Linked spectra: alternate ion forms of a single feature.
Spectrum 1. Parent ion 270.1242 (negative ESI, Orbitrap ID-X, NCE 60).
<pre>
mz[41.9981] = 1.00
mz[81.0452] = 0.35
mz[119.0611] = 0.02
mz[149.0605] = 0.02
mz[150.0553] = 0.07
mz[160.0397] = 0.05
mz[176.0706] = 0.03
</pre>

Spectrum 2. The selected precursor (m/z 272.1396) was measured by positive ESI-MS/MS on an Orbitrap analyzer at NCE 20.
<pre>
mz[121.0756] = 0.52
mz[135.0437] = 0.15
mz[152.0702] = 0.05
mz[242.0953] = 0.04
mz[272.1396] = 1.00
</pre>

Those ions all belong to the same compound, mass 271.1315 from 270.1242 as [M-H]-; 271.1323 from 272.1396 as [M+H]+.
Empirical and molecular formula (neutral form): C15H17N3O2. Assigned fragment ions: from the [M+H]+ precursor, 152.0702 C8H10NO2+, 135.0437 C8H7O2+, 121.0756 C7H9N2+. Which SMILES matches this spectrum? COc1cccc(C(=O)NC2CCc3nc[nH]c3C2)c1.
